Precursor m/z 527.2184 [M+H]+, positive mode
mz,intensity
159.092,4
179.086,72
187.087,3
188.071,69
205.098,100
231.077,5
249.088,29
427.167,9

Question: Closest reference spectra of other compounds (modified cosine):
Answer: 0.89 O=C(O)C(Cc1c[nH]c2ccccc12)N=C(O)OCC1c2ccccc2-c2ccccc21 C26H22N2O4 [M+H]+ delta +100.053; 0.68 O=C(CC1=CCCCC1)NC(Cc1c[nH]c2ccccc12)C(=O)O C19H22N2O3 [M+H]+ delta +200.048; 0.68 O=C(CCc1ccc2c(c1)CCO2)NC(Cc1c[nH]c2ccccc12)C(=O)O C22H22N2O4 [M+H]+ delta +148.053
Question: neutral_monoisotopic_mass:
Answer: 526.2104
Question: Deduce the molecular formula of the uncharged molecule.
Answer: C31H30N2O6
Question: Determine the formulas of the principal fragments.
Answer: 427.167 C26H23N2O4+, 249.088 C12H13N2O4+, 231.077 C12H11N2O3+, 205.098 C11H13N2O2+, 188.071 C11H10NO2+, 187.087 C11H11N2O+, 179.086 C14H11+, 159.092 C10H11N2+
Question: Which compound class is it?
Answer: Fluorenes
Question: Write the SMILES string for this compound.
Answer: CC(C)(C)OC(=O)n1cc(CC(NC(=O)OCC2c3ccccc3-c3ccccc32)C(=O)O)c2ccccc21
Question: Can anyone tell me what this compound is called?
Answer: Fmoc-D-Trp(Boc)-OH
Question: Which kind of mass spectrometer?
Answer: Orbitrap ID-X
Question: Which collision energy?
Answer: NCE 15%
